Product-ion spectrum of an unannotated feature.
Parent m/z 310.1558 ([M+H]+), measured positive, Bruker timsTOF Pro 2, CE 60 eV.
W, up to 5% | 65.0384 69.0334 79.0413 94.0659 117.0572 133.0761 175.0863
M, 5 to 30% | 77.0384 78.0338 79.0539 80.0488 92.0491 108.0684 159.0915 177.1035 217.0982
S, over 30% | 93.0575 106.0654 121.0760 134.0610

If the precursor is [M+H]+, then M = 310.1558 - 1.0073 = 309.1485 Da.
Formula: C18H19N3O2, +2.6 ppm, RDBE 11 (one of 26 candidates at 10 ppm).
Interpreting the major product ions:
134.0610 C8H8NO+, loss of C10H12N2O
121.0760 C7H9N2+, loss of C11H11NO2
106.0654 C7H8N+, loss of C11H12N2O2
93.0575 C6H7N+, loss of C12H13N2O2
92.0491 C6H6N+, loss of C12H14N2O2
78.0338 C5H4N+, loss of C13H16N2O2
77.0384 C6H5+, loss of C12H15N3O2; phenyl
This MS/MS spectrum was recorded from O=C(CCc1cccnc1)Nc1ccc(N2CCCC2=O)cc1, which has the formula C18H19N3O2.
